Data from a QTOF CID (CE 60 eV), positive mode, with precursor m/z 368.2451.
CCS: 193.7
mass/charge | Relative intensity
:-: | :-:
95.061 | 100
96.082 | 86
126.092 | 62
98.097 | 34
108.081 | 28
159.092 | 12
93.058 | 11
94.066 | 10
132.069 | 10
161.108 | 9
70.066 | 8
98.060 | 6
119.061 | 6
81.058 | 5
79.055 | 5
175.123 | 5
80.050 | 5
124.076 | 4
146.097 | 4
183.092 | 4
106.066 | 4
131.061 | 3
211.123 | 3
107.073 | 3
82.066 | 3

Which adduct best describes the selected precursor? [M+H]+. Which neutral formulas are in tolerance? C21H29N5O (+1.7 ppm), C17H37NO5S (-3.9 ppm), C16H29F4N5 (+5.2 ppm), C20H33NO5 (+5.3 ppm); 23 CHNOPSFCl formulas within 10 ppm. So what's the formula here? C21H29N5O. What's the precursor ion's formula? C21H30N5O+. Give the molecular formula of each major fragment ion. 126.092 C7H12NO+; 108.081 C7H10N+; 98.097 C6H12N+; 96.082 C6H10N+; 95.061 C5H7N2+. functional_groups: amide; tertiary amine; aniline nitrogen; benzene ring; piperidine; pyrrolidine; imidazole. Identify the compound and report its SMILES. Cn1ccnc1CN1CCC(C(=O)Nc2ccccc2N2CCCC2)CC1.
